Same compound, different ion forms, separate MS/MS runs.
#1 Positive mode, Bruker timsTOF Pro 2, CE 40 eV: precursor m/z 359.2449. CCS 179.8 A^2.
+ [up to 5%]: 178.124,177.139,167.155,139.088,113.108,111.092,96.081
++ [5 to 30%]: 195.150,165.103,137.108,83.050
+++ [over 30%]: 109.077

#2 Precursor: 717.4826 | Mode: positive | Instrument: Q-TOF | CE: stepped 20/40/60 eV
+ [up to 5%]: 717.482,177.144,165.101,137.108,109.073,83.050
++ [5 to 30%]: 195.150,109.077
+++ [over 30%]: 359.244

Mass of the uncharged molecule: 358.2376 from 359.2449 as [M+H]+; 358.2377 from 717.4826 as [2M+H]+.
Which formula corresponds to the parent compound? C20H30N4O2. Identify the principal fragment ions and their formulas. from the [2M+H]+ precursor, 359.244 C20H31N4O2+, 195.150 C11H19N2O+, 165.101 C9H13N2O+, 109.077 C6H9N2+. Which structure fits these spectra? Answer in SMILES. Cc1n[nH]c(C)c1CC(C)C(=O)N1C2CCC1CN(C(=O)C1(C)CC1)C2.
